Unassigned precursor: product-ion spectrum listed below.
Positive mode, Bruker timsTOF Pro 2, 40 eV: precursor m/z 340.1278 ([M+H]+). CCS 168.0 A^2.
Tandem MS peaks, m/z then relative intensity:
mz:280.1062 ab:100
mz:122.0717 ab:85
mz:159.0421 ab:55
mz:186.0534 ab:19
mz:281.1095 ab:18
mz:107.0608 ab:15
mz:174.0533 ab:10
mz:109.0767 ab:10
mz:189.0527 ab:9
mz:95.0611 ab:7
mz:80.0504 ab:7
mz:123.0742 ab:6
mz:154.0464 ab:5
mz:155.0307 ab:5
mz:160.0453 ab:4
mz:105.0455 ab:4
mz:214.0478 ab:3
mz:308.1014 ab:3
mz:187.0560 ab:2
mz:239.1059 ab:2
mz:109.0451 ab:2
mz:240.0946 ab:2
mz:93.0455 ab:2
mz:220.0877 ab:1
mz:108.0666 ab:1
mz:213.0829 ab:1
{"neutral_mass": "339.1195", "precursor_ion": "C16H17F3N3O2+", "fragments": "280.1062 C14H13F3N3+; 159.0421 C8H6F3+; 122.0717 C6H8N3+", "formula": "C16H16F3N3O2", "rdbe": "9", "groups": "amide, methoxy, benzene ring, pyrazole, trifluoromethyl", "smiles": "c1(C(OC)C(=O)N2CCc3cn[nH]c3C2)ccccc1C(F)(F)F"}
